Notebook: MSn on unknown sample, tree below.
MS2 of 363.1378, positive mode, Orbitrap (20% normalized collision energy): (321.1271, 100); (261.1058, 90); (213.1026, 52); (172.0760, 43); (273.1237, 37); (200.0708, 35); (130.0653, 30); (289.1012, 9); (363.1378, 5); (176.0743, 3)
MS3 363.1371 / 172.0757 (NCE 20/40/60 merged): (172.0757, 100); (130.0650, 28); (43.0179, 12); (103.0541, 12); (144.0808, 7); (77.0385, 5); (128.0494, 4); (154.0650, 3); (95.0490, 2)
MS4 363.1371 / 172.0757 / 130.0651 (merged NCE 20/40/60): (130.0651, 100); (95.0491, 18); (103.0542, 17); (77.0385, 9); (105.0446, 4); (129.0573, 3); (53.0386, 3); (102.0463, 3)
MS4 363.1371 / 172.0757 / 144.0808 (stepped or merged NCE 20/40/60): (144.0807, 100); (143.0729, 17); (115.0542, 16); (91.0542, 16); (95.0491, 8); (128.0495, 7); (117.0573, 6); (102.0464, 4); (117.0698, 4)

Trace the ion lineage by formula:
C18H23N2O4S+, minus C7H13NO3S gives C11H10NO+, minus C2H2O gives C9H8N+
C18H23N2O4S+, minus C7H13NO3S gives C11H10NO+, minus CO gives C10H10N+
Adduct: [M+H]+
Formula: C18H22N2O4S
Smiles: COC(=O)C(CCSC)NC(=O)Cn1cc(C(C)=O)c2ccccc21
